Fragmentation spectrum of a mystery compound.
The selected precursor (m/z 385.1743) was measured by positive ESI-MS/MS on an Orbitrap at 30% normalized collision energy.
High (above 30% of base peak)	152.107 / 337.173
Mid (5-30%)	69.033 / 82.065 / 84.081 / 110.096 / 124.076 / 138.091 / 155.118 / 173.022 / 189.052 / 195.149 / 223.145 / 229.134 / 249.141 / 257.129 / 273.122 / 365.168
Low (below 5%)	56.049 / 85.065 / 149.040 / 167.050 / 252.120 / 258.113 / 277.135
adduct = [M+H]+
formula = C19H23F3N2O3
smiles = CC(Oc1ccccc1C(F)(F)F)C(=O)N1CCC(NC(=O)C2CC2)CC1
